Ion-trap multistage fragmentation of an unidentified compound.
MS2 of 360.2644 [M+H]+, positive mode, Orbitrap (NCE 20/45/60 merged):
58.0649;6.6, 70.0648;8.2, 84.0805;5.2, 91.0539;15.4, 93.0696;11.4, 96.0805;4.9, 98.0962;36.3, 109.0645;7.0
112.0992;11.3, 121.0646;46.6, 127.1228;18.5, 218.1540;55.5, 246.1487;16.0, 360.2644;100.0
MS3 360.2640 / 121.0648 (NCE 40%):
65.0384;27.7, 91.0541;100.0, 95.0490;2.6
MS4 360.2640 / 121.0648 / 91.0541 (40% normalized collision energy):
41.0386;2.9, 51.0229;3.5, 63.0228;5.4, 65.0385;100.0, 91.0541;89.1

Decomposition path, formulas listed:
C21H34N3O2+, minus C13H25N3O gives C8H9O+, minus CH2O gives C7H7+
- Assigned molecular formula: C21H33N3O2
- Please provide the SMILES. Cc1ccccc1OCC(=O)N1CCC(CN2CCN(C)CC2C)CC1
